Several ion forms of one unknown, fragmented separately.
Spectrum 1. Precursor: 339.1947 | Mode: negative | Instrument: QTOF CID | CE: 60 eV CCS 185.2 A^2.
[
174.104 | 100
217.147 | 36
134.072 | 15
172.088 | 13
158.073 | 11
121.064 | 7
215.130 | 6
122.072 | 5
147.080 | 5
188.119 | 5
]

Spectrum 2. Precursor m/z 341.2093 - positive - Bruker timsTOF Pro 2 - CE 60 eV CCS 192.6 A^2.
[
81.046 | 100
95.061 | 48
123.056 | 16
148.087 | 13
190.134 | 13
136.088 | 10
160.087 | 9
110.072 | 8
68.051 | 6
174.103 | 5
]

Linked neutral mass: 340.2020 from 339.1947 as [M-H]-; 340.2020 from 341.2093 as [M+H]+
Question: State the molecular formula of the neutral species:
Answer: C18H24N6O
Question: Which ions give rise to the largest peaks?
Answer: from the [M+H]+ precursor, 190.134 C11H16N3+; 148.087 C8H10N3+; 123.056 C6H7N2O+; 95.061 C5H7N2+; 81.046 C4H5N2+
Question: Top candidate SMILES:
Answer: O=C(CCc1c[nH]cn1)N1CC(c2nc(C3CC3)n[nH]2)C(C2CC2)C1
